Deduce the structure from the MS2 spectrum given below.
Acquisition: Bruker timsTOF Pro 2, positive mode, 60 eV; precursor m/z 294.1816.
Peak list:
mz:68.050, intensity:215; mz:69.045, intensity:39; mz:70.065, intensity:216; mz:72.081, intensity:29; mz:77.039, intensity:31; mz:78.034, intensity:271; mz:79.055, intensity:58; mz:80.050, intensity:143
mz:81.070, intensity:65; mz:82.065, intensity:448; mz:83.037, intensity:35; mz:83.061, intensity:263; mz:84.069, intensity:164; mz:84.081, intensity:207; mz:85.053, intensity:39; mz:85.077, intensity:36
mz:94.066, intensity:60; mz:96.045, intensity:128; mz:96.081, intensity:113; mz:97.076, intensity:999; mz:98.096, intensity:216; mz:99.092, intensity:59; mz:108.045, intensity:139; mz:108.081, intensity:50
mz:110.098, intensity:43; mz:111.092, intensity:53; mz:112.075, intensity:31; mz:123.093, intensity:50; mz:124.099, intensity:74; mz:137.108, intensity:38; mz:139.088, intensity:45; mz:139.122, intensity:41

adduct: [M+H]+
precursor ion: C15H24N3O3+
fragments: 98.096 C6H12N+, 97.076 C5H9N2+, 84.081 C5H10N+, 83.061 C4H7N2+, 82.065 C5H8N+, 78.034 C5H4N+, 70.065 C4H8N+, 68.050 C4H6N+
formula: C15H23N3O3
groups: amide; alcohol; tertiary amine; pyridine; piperazine
smiles: CC(C)(O)CN1CCN(C(=O)COc2cccnc2)CC1
name: 1-[4-(2-hydroxy-2-methylpropyl)piperazin-1-yl]-2-(pyridin-3-yloxy)ethan-1-one
